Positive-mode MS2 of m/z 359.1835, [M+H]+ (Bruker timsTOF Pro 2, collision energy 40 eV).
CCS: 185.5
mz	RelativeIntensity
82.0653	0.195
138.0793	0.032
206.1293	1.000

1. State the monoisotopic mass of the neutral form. 358.1753
2. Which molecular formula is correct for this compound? C17H22N6O3
3. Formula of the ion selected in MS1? C17H23N6O3+
4. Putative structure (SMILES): CCc1cc(O)nc(CN2CCCC2c2nc(C(=O)NC3CC3)no2)n1
